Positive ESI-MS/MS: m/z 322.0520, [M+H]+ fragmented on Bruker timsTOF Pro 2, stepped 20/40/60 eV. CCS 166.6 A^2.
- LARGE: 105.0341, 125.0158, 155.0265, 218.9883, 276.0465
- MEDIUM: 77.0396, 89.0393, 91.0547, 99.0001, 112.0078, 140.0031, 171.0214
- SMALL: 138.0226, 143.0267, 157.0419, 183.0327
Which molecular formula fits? C12H16ClNO5S
What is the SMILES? COc1cc(C)c(S(=O)(=O)N(C)C(C)C(=O)O)cc1Cl
